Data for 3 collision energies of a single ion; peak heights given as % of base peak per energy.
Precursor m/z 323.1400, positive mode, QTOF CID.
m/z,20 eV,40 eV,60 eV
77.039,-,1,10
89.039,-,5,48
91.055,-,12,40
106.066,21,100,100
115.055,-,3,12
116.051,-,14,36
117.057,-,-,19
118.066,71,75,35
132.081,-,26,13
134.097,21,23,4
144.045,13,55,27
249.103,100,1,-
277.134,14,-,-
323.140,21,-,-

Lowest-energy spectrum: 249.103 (C16H13N2O+) on top. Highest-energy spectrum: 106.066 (C7H8N+) on top.
{"adduct": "[M+H]+", "fragments": "277.134 C18H17N2O+, 249.103 C16H13N2O+, 144.045 C9H6NO+, 134.097 C9H12N+, 132.081 C9H10N+, 118.066 C8H8N+, 117.057 C8H7N+, 116.051 C8H6N+", "formula": "C19H18N2O3", "smiles": "CC(Cc1ccc(NC(=O)c2cc3ccccc3[nH]2)cc1)C(=O)O"}
